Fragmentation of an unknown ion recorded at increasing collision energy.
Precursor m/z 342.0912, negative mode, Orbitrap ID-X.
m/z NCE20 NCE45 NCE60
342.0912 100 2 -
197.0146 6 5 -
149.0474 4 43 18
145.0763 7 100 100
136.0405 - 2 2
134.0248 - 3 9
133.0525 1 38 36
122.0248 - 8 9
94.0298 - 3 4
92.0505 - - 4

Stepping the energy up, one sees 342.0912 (C17H16N3O3S-) lose its lead to 145.0763 (C9H9N2-).
Ionized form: [M-H]-. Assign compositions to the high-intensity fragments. 145.0763 C9H9N2-, 133.0525 C8H7NO-. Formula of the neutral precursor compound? C17H17N3O3S. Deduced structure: CC(=O)Nc1ccc(S(=O)(=O)n2cnc3cc(C)c(C)cc32)cc1.
